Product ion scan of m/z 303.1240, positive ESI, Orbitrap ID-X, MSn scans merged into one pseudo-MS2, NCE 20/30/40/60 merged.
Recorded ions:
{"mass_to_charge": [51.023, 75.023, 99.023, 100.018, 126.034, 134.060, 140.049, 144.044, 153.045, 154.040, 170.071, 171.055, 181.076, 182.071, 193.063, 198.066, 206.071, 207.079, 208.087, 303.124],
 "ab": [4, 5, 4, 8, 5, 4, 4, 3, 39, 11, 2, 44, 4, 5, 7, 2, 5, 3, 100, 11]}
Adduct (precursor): [M+H]+. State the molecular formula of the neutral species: C18H14N4O. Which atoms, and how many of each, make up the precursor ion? C18H15N4O+. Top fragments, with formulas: 208.087 C13H10N3+, 206.071 C13H8N3+, 193.063 C12H7N3+, 182.071 C11H8N3+, 153.045 C10H5N2+, 134.060 C8H8NO+, 126.034 C9H4N+, 100.018 C7H2N+. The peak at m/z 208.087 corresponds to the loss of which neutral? C5H5NO. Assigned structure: N#Cc1cc(N2CC(Oc3ccncc3)C2)nc2ccccc12.
